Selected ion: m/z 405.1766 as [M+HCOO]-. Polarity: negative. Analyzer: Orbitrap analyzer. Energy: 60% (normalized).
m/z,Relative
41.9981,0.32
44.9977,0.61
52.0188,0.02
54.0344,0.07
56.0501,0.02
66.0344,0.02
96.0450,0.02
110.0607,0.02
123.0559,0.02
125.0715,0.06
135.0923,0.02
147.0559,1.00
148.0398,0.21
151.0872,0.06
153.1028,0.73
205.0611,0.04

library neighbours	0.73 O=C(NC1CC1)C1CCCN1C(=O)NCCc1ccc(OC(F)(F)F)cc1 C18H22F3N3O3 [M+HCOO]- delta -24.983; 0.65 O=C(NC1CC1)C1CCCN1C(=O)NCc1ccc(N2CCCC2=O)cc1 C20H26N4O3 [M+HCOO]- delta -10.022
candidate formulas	C13H24F4N4O3 (-0.2 ppm), C18H27ClF2N2O (+1.1 ppm), C12H29ClN4O6 (+2.3 ppm), C18H24N4O4 (-3.8 ppm); 31 CHNOPSFCl formulas within 5 ppm
formula	C18H24N4O4
precursor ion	C19H25N4O6-
diagnostic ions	41.9981 = cyanate
smiles	NC(=O)COc1cccc(CNC(=O)N2CCCC2C(=O)NC2CC2)c1
